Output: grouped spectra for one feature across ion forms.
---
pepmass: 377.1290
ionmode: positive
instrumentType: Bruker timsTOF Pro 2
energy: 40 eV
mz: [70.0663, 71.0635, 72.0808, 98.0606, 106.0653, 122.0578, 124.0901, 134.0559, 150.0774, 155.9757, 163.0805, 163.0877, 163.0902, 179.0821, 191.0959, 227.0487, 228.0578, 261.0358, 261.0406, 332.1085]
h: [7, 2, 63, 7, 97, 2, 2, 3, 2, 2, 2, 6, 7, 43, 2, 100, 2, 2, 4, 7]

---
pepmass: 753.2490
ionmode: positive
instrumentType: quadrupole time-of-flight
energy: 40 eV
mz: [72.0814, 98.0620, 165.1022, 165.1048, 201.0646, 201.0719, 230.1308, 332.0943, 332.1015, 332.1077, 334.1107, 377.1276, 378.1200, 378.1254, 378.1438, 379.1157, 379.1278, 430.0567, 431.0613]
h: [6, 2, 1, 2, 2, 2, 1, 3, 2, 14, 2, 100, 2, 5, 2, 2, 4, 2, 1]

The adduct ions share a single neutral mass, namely 376.1217 from 377.1290 as [M+H]+; 376.1209 from 753.2490 as [2M+H]+.
formula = C17H20N4O4S
fragments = from the [2M+H]+ precursor, 377.1276 C17H21N4O4S+; 72.0814 C4H10N+
smiles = NC(=O)Cc1ccc(NS(=O)(=O)c2c[nH]c(C(=O)N3CCCC3)c2)cc1
